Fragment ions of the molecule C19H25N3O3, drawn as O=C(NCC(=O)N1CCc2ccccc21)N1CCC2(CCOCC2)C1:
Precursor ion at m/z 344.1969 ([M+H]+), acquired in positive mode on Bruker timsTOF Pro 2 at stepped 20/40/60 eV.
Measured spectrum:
79.055; 7% C6H7+ | 81.070; 5% C6H9+ | 91.055; 3% C7H7+ | 95.086; 4% C7H11+ | 107.086; 5% C8H11+ | 119.074; 5% C8H9N+ | 120.081; 5% C8H10N+ | 132.082; 5% C9H10N+ |
138.092; 22% C8H12NO+ | 142.124; 4% C8H16NO+ | 146.061; 5% C9H8NO+ | 150.093; 6% C9H12NO+ | 168.103; 82% C9H14NO2+ | 197.129; 9% C10H17N2O2+ | 203.082; 11% C11H11N2O2+ | 225.124; 100% C11H17N2O3+
CCS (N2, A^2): 189.9
